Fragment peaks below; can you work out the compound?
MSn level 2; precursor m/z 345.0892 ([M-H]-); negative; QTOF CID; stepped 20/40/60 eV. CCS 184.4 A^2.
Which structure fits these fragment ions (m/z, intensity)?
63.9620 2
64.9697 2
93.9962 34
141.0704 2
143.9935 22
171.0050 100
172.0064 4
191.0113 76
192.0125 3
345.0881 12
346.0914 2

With [M-H]- as the ion type, we get M = 345.0892 + 1.0073 = 346.0965.
100 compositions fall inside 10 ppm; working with C15H17F3N2O2S (+0.6 ppm; RDBE 7).
Subformula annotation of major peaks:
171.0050 C3H5F2N2O2S-, loss of C12H11F
143.9935 C2H4F2NO2S-, loss of C13H12FN
93.9962 CH4NO2S-, loss of C14H12F3N
With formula C15H17F3N2O2S, the structure that explains the spectrum is CN(CCc1cccc2ccccc12)S(=O)(=O)NCC(F)(F)F.
